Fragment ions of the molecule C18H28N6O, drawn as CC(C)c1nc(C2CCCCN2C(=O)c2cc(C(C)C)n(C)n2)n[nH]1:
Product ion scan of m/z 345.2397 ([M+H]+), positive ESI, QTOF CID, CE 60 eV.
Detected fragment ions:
strong (>30%): 151.0873 [C8H11N2O+]
medium (5-30%): 108.0689 [C6H8N2+] 136.0638
weak (<5%): 81.0452 [C4H5N2+]
